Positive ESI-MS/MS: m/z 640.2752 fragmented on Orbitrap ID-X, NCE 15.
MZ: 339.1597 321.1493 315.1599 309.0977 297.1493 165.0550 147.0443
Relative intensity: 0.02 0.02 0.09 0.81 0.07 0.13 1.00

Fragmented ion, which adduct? [M+NH4]+. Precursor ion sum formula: C34H42NO11+. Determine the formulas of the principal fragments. 315.1599 C19H23O4+, 309.0977 C15H17O7+, 297.1493 C19H21O3+, 165.0550 C9H9O3+, 147.0443 C9H7O2+. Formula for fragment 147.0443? C9H7O2+. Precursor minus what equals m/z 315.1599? C15H19NO7. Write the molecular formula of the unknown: C34H38O11. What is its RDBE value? 16. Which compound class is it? Linear diarylheptanoids. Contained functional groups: ester; ketone; phenol; alcohol; glycoside; benzene ring. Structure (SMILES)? c1cc(O)ccc1CCC(CC(=O)CCc1ccc(O)cc1)OC1OC(COC(=O)C=Cc2ccc(O)cc2)C(O)C(O)C1O.
